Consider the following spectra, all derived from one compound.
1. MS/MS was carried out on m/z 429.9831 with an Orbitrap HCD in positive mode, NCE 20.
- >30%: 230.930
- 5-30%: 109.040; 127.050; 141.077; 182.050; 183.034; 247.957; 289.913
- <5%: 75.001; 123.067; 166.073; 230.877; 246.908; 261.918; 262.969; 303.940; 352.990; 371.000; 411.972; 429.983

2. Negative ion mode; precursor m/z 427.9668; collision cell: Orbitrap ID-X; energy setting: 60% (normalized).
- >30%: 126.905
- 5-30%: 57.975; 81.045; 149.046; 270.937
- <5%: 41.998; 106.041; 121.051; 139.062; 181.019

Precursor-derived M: 428.9758 from 429.9831 as [M+H]+, 428.9741 from 427.9668 as [M-H]-.
Question: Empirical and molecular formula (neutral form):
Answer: C13H12IN5O2S
Question: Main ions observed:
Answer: from the [M+H]+ precursor, 230.930 C7H4IO+; 183.034 C6H7N4OS+; 182.050 C6H8N5S+; 141.077 C5H9N4O+; 109.040 C5H5N2O+
Question: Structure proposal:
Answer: C(=O)(NNC(=S)NC(=O)c1ccccc1I)c1cc(C)[nH]n1
